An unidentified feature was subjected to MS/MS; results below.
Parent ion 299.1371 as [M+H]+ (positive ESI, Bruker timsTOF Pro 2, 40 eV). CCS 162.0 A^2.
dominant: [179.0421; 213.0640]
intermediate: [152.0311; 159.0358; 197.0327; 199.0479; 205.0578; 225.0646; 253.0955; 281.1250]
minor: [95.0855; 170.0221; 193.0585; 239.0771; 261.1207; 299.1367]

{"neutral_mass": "298.1293", "precursor_ion": "C15H18F3N2O+", "fragments": "213.0640 C10H8F3N2+; 199.0479 C9H6F3N2+; 179.0421 C9H5F2N2+", "formula": "C15H17F3N2O", "rdbe": "7", "groups": "alcohol, aniline nitrogen, nitrile, benzene ring, piperidine, trifluoromethyl", "smiles": "CC1(CO)CCN(c2cc(C#N)ccc2C(F)(F)F)CC1"}
